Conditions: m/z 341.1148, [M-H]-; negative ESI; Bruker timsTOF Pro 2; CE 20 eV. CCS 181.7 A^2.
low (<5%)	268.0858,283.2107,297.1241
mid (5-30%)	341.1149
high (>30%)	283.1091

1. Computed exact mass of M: 342.1216
2. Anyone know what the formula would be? C18H18N2O5
3. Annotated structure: CN(C(=O)c1cc(C2CC2)[nH]c(=O)c1)c1ccc(OCC(=O)O)cc1
